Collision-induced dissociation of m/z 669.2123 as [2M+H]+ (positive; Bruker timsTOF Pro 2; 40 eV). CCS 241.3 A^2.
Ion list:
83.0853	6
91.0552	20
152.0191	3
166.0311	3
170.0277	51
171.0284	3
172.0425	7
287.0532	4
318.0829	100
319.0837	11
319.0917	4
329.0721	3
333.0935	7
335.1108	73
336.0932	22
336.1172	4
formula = C13H22N2O4S2
smiles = CC(C)(C)CCS(=O)(=O)NCc1cccc(S(N)(=O)=O)c1
